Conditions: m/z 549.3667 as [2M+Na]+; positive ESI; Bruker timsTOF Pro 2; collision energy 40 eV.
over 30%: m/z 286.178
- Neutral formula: C16H25NO2
- Determine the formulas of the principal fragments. 286.178 C16H25NNaO2+
